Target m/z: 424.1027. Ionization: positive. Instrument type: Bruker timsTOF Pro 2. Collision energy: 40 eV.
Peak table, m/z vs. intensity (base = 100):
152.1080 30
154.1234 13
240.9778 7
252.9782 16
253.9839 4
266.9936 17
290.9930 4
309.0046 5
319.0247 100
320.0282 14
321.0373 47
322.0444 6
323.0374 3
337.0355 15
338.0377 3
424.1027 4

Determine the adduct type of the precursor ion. [M+H]+. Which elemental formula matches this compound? C19H23BrFN3O2. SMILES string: OC1(CN2CCOCC2)CCN(c2ccc3cc(Br)c(F)cc3n2)CC1.
